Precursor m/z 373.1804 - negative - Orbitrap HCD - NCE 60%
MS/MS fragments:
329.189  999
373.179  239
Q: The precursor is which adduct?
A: [M-H]-
Q: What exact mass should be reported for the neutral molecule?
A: 374.1882
Q: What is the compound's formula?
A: C25H26O3
Q: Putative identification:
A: Adarotene
Q: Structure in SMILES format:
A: c1cc(C=CC(=O)O)ccc1-c1ccc(O)c(C23CC4CC(CC(C4)C2)C3)c1
